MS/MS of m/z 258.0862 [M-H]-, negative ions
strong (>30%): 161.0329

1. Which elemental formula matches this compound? C11H12F3N3O
2. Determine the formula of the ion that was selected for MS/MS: C11H11F3N3O-
3. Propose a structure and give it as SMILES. O=C(NCC1CC1)Nc1cc(C(F)(F)F)ccn1
4. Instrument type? Bruker timsTOF Pro 2
5. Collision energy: 20 eV
6. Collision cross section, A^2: 156.2
